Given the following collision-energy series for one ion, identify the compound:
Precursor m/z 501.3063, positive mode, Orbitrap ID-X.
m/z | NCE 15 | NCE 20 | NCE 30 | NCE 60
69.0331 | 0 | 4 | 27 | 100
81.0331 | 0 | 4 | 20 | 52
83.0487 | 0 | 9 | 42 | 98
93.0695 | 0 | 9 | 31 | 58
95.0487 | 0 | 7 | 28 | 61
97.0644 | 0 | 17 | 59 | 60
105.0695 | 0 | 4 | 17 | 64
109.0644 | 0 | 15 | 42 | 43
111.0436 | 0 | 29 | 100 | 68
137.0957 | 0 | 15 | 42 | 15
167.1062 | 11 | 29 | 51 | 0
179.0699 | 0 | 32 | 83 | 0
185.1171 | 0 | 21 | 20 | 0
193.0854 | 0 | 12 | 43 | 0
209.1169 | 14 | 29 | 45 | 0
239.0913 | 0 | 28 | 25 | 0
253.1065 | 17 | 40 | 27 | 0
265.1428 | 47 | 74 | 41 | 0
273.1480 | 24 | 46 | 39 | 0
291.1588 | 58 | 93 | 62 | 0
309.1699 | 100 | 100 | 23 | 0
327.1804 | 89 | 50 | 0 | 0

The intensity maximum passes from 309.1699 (C17H25O5+) at low energy to 69.0331 (C4H5O+) at high energy.
Question: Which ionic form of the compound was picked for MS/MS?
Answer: [M+H]+
Question: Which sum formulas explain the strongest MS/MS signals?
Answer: 327.1804 C17H27O6+, 309.1699 C17H25O5+, 291.1588 C17H23O4+, 273.1480 C17H21O3+, 265.1428 C15H21O4+, 253.1065 C13H17O5+, 239.0913 C12H15O5+, 209.1169 C12H17O3+
Question: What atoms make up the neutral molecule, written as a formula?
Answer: C26H44O9
Question: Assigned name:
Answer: Mupirocin
Question: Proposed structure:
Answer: CC(=CC(=O)OCCCCCCCCC(=O)O)CC1OCC(CC2OC2C(C)C(C)O)C(O)C1O
